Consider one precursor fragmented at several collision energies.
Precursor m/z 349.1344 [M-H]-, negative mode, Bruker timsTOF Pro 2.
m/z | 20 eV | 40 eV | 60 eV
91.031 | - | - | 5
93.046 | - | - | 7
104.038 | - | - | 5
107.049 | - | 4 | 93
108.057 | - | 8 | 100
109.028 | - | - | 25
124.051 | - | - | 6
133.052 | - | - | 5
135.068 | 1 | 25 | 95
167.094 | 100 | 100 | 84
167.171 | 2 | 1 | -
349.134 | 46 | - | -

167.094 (C7H11N4O-) rules the low-energy spectrum, and 108.057 (C5H6N3-) rules the high-energy one.
For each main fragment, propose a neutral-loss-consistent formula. 167.094 C7H11N4O-, 135.068 C6H7N4-, 108.057 C5H6N3-. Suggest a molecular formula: C16H22N4O3S. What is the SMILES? COC1CN(S(=O)(=O)Cc2c(C)cccc2C)CC1c1c[nH]nn1.
